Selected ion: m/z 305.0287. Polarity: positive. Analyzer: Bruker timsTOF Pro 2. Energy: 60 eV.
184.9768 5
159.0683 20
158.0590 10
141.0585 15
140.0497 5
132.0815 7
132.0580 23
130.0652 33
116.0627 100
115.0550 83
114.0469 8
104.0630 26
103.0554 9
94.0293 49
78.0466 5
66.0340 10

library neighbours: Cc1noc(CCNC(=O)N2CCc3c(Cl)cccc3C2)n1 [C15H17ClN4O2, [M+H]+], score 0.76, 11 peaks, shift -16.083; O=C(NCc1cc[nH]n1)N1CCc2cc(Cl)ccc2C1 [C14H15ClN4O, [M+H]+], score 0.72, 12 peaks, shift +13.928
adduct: [M+H]+
neutral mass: 304.0211
formula: C14H13BrN2O
fragments: 116.0627 C9H8+; 115.0550 C9H7+; 94.0293 C5H4NO+
smiles: O=C(c1ccc[nH]1)N1CCc2c(Br)cccc2C1
name: 5-bromo-2-(1H-pyrrole-2-carbonyl)-1,2,3,4-tetrahydroisoquinoline
